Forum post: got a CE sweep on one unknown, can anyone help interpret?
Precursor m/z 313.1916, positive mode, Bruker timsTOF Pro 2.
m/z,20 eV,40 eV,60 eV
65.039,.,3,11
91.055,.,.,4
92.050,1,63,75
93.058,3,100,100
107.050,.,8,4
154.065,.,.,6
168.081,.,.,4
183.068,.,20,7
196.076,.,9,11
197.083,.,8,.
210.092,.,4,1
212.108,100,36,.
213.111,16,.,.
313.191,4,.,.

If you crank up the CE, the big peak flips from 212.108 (C14H14NO+) to 93.058 (C6H7N+).
Adduct: [M+H]+. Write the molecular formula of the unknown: C19H24N2O2. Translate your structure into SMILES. CC(NCC1(O)CCC1)c1cccc(OCc2ccccn2)c1. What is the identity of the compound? 1-{[(1-{3-[(pyridin-2-yl)methoxy]phenyl}ethyl)amino]methyl}cyclobutan-1-ol.
